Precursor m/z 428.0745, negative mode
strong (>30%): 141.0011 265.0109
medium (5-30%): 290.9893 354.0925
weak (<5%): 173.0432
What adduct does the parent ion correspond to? [M-H]-. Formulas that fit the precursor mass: C20H19N3O4S2 (+0.2 ppm), C11H23Cl2F2N5O4S (+0.4 ppm), C12H20F4NO9P (+1.4 ppm), C28H12FNO3 (+3.9 ppm), C25H17Cl2N3 (+4.2 ppm); 131 CHNOPSFCl formulas within 5 ppm. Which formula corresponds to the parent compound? C20H19N3O4S2. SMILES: CCOc1ccc(NC(=O)CSc2ccc(S(=O)(=O)c3ccccc3)nn2)cc1. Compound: 2-{[6-(BENZENESULFONYL)PYRIDAZIN-3-YL]SULFANYL}-N-(4-ETHOXYPHENYL)ACETAMIDE. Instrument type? Orbitrap ID-X. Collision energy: 20% (normalized).
